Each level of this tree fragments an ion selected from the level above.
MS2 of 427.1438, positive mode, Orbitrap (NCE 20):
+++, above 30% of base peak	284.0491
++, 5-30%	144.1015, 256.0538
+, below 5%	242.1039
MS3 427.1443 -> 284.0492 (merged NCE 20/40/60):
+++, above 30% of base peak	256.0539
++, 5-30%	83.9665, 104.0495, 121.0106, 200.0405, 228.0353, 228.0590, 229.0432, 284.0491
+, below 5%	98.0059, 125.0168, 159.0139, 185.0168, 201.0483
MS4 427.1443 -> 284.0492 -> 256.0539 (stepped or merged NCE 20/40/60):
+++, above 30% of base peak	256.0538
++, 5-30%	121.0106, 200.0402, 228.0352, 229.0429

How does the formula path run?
C21H23N4O4S+ -(C7H13NO2)-> C14H10N3O2S+ -(CO)-> C13H10N3OS+
How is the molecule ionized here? [M+H]+
Give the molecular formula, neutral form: C21H22N4O4S
Please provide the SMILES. Cc1nn(CC(=O)N2CCC3(CC2)OCCO3)c(=O)c2nc(-c3ccccc3)sc12
